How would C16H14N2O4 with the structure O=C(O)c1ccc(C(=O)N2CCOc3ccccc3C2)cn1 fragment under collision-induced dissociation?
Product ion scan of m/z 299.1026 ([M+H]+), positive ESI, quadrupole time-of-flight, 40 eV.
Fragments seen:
# Product m/z;Abund
78.034;3
91.055;8
105.070;24
107.050;14
133.065;100
147.056;3
176.071;42
226.087;4
